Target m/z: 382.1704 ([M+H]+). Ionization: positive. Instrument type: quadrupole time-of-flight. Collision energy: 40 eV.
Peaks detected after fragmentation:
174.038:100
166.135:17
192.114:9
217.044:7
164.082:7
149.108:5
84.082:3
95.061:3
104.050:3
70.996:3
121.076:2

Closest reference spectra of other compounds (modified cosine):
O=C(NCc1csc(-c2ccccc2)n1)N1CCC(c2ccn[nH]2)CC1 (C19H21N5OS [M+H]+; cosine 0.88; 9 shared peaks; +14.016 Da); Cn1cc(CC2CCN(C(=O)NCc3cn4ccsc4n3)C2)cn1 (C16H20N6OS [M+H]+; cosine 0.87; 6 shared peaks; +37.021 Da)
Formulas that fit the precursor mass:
C20H23N5OS (+2.1 ppm), C12H27F3N3O5P (-2.4 ppm), C21H24N3O2P (+6.6 ppm); 78 CHNOPSFCl formulas within 10 ppm
Which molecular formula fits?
C20H23N5OS
Which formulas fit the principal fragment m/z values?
217.044 C11H9N2OS+; 192.114 C10H14N3O+; 174.038 C10H8NS+; 166.135 C9H16N3+; 164.082 C8H10N3O+; 149.108 C9H13N2+; 84.082 C5H10N+
Rings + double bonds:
12
Structure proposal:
Cn1nccc1C1CCN(C(=O)NCc2csc(-c3ccccc3)n2)CC1
